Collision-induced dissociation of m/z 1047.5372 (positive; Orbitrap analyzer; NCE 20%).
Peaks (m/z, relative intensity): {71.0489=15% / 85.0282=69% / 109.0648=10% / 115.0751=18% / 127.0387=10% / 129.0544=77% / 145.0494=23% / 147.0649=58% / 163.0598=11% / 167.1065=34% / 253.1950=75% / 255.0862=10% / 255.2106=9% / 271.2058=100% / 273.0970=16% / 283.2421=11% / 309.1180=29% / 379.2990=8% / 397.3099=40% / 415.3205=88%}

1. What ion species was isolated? [M+H-H2O]+
2. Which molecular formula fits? C51H84O23
3. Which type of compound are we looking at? Steroids and steroid derivatives
4. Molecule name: Protogracillin
5. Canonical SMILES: C(O)C1OC(OCC(C)CCC2(O)OC3CC4C5CC=C6CC(OC7OC(CO)C(O)C(OC8OC(CO)C(O)C(O)C8O)C7OC7OC(C)C(O)C(O)C7O)CCC6(C)C5CCC4(C)C3C2C)C(O)C(O)C1O
